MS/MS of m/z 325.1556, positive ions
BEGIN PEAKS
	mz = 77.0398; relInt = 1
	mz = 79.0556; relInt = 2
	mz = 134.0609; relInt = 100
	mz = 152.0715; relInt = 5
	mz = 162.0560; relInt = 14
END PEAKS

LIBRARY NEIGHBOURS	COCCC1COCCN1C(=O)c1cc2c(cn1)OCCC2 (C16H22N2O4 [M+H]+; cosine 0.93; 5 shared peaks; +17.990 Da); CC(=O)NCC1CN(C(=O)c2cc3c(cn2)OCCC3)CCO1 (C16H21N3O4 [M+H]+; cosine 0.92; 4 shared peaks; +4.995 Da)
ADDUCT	[M+H]+
FORMULA	C19H20N2O3
PRECURSOR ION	C19H21N2O3+
FRAGMENTS	162.0560 C9H8NO2+, 134.0609 C8H8NO+
SMILES	O=C(c1cc2c(cn1)OCCC2)N(c1ccccc1)C1CCOC1
INSTRUMENT	Bruker timsTOF Pro 2
COLLISION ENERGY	40 eV
CCS	174.6
